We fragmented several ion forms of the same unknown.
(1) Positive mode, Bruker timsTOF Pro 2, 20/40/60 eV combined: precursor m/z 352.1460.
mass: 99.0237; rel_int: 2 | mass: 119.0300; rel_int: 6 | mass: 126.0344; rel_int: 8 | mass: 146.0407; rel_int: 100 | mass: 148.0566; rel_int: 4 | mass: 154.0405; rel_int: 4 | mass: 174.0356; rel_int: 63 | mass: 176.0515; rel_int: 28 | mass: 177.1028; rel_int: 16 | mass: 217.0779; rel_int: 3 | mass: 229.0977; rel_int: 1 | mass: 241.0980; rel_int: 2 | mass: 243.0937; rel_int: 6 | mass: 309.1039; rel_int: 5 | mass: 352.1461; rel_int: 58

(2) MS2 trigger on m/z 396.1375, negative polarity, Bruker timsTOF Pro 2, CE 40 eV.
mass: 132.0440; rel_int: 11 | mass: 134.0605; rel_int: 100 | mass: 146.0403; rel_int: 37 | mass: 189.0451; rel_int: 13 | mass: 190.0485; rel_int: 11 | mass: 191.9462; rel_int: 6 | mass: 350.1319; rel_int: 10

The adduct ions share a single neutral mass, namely 351.1387 from 352.1460 as [M+H]+, 351.1393 from 396.1375 as [M+HCOO]-.
Best-fit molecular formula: C20H18FN3O2. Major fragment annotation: from the [M+HCOO]- precursor, 350.1319 C20H17FN3O2-, 146.0403 C9H5FN-, 134.0605 C8H8NO-, 132.0440 C8H6NO-. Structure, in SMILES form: O=C(c1cnc2ccc(F)cc2c1)N1CCN(c2ccccc2O)CC1.
